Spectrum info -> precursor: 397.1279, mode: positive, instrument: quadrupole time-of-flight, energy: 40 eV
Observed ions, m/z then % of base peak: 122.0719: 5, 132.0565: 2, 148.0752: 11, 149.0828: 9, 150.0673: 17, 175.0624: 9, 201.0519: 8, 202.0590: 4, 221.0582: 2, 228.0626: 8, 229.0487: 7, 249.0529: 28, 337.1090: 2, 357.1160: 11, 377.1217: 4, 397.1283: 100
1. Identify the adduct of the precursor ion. [M+H]+
2. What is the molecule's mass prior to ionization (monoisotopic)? 396.1198
3. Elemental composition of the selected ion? C21H16F3N4O+
4. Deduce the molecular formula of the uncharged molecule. C21H15F3N4O
5. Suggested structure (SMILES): FC(F)(F)c1ccc(-c2ccccc2C(=O)Nc2ccc3nc(C)nn3c2)cc1
6. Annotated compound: N-{2-methyl-[1,2,4]triazolo[1,5-a]pyridin-6-yl}-4'-(trifluoromethyl)-[1,1'-biphenyl]-2-carboxamide
